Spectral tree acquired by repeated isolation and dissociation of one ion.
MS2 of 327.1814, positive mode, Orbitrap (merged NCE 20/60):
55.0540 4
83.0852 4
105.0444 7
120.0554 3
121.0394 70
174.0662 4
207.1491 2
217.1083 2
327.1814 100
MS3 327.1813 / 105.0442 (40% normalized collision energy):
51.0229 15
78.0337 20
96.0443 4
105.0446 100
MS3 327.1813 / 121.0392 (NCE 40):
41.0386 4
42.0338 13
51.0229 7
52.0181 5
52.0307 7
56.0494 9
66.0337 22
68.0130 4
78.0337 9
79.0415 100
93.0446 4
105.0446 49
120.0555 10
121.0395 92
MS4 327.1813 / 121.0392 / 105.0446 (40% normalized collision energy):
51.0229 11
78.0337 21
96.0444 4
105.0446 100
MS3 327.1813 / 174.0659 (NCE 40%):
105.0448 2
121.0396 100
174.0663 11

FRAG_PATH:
C18H23N4O2+, minus C12H18N2O2 gives C6H5N2+
C18H23N4O2+, minus C12H18N2O gives C6H5N2O+, minus O gives C6H5N2+
C18H23N4O2+, minus C9H15NO gives C9H8N3O+
Precursor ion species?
[M+H]+
Which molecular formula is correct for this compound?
C18H22N4O2
What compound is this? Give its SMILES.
O=C(CC1CCCC1)N1CCC(c2nc(-c3ccncc3)no2)C1
What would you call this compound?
2-CYCLOPENTYL-1-{3-[3-(PYRIDIN-4-YL)-1,2,4-OXADIAZOL-5-YL]PYRROLIDIN-1-YL}ETHAN-1-ONE
